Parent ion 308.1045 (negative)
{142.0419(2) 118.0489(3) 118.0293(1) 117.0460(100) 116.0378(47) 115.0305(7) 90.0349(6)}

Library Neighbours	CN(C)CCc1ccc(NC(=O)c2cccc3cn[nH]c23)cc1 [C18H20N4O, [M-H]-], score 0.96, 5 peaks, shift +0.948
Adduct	[M-H]-
Neutral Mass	309.1113
Candidate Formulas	C17H15N3O3 (+1.4 ppm), C14H16FN3O4 (-2.3 ppm), C14H22ClF2NS (-3.8 ppm), C9H19F4N3O2S (-5.3 ppm); 40 CHNOPSFCl formulas within 10 ppm
Formula	C17H15N3O3
Smiles	O=C(O)CCc1ccc(NC(=O)c2cccc3cn[nH]c23)cc1
Instrument	Bruker timsTOF Pro 2
Collision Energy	60 eV
Ccs	178.3
